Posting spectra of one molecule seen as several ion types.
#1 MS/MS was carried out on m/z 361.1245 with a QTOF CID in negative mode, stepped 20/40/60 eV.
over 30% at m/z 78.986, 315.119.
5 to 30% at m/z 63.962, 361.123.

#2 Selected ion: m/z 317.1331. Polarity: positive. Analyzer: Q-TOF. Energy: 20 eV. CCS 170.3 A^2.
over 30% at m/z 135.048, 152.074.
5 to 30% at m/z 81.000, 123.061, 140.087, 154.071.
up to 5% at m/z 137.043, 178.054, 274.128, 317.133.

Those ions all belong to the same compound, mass 316.1263 from 361.1245 as [M+HCOO]-; 316.1258 from 317.1331 as [M+H]+.
Q: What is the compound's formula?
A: C14H21FN2O3S
Q: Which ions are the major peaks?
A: from the [M+H]+ precursor, 152.074 C5H14NO2S+; 140.087 C8H11FN+; 135.048 C5H11O2S+; 123.061 C8H8F+; 81.000 CH5O2S+
Q: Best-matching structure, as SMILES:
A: Cc1ccc(CNC(=O)NC(C)CCS(C)(=O)=O)cc1F
